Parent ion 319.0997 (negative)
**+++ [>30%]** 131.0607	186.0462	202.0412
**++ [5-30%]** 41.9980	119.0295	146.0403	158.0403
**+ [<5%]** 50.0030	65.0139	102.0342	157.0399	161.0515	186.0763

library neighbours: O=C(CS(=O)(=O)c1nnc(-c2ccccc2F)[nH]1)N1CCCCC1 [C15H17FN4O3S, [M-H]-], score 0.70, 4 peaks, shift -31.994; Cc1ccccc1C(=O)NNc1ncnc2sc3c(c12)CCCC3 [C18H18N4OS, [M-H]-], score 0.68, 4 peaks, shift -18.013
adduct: [M-H]-
candidate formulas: C18H13FN4O (-1.1 ppm), C17H17FO5 (+3.0 ppm), C20H17ClN2 (-3.3 ppm), C15H19F3O2S (+3.7 ppm), C13H16N6O2S (+4.5 ppm); 32 CHNOPSFCl formulas within 5 ppm
formula: C18H13FN4O
groups: benzene ring, pyrazole, aryl fluoride
smiles: Cc1ccccc1-c1noc(-c2cc(-c3ccc(F)cc3)n[nH]2)n1
name: 5-[3-(4-fluorophenyl)-1H-pyrazol-5-yl]-3-(2-methylphenyl)-1,2,4-oxadiazole
instrument: Orbitrap ID-X
collision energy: NCE 60
